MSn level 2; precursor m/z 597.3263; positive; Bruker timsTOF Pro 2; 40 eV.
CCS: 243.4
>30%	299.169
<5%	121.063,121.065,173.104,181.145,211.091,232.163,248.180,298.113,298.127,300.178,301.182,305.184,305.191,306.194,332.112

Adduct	[2M+H]+
Formula	C14H20F2N4O
Precursor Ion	C28H41F4N8O2+
Name	3-tert-butyl-7-[(1S,2S)-2-(difluoromethyl)cyclopropanecarbonyl]-5H,6H,7H,8H-[1,2,4]triazolo[4,3-a]pyrazine
Smiles	CC(C)(C)c1nnc2n1CCN(C(=O)C1CC1C(F)F)C2
